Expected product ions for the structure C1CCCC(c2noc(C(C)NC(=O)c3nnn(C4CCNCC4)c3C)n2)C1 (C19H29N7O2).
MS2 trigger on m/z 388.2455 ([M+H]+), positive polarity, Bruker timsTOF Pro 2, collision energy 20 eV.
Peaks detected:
│ mz │ RelativeIntensity │ annotation │
│ 82.0661 │ 7.2 │ C5H8N+ │
│ 84.0817 │ 39.2 │ C5H10N+ │
│ 125.1079 │ 9.9 │ C7H13N2+ │
│ 136.0763 │ 3.0 │ C8H10NO+ │
│ 137.1081 │ 2.5 │ C8H13N2+ │
│ 153.1270 │ 2.6 │  │
│ 165.1031 │ 6.6 │ C9H13N2O+ │
│ 168.0775 │ 2.4 │ C7H10N3O2+ │
│ 208.1451 │ 2.4 │  │
│ 236.1506 │ 5.6 │ C11H18N5O+ │
│ 251.1513 │ 8.1 │  │
│ 277.1668 │ 11.5 │  │
│ 305.1725 │ 19.9 │ C14H21N6O2+ │
│ 360.2404 │ 3.7 │  │
│ 388.2463 │ 100.0 │ C19H30N7O2+ │
